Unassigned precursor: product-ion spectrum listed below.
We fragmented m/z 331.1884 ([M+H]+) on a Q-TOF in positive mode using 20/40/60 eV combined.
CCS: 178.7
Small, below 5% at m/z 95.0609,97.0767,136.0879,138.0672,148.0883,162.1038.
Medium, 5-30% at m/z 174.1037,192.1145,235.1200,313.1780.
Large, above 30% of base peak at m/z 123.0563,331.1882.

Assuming [M+H]+, subtracting the adduct gives 331.1884 - 1.0073 = 330.1811 Da for the neutral.
Formula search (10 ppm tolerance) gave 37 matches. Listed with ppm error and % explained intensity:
C13H23FN6O3 -1.3 ppm, 100%
C16H22N6O2 +2.1 ppm, 100%
C14H27N4O3P -2.9 ppm, 100%
Rather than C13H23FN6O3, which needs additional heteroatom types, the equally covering C16H22N6O2 is selected (+2.1 ppm, RDBE 9).
Main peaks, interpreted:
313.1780 C16H21N6O+, loss of water (H2O)
235.1200 C11H15N4O2+, loss of C5H8N2
192.1145 C10H14N3O+, loss of C6H9N3O
174.1037 C10H12N3+, loss of C6H11N3O2
123.0563 C6H7N2O+, loss of C10H16N4O
Observed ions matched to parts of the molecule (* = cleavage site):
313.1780 *C(CCC(*)c1nc(C2CC2)n[nH]1)CNC(=O)c1c(C)cnn1C
235.1200 *C(=O)NCC1CCC(c2nc(C3CC3)n[nH]2)O1
192.1145 *CC1CCC(c2nc(C3CC3)n[nH]2)O1
123.0563 *C(=O)c1c(C)cnn1C
Taken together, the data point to N-{[(2R,5S)-5-(3-cyclopropyl-1H-1,2,4-triazol-5-yl)oxolan-2-yl]methyl}-1,4-dimethyl-1H-pyrazole-5-carboxamide (C16H22N6O2; Cc1cnn(C)c1C(=O)NCC1CCC(c2nc(C3CC3)n[nH]2)O1).
Some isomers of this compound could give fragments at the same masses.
